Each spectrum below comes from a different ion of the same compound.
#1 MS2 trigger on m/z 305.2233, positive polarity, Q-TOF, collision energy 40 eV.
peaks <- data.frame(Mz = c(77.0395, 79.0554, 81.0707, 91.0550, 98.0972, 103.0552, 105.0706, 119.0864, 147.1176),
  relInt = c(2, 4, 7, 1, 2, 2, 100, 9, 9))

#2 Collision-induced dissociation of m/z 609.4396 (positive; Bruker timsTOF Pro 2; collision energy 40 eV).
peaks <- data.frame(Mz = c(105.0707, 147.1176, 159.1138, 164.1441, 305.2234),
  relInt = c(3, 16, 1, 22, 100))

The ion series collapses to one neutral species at 304.2160 from 305.2233 as [M+H]+; 304.2162 from 609.4396 as [2M+H]+.
Deduce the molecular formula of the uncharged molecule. C18H28N2O2. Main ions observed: from the [2M+H]+ precursor, 305.2234 C18H29N2O2+; 164.1441 C11H18N+; 147.1176 C11H15+. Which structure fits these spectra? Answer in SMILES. Cc1cccc(C(C)(C)CNC(=O)NC2CCC(O)CC2)c1. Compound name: 1-(4-hydroxycyclohexyl)-3-[2-methyl-2-(3-methylphenyl)propyl]urea.
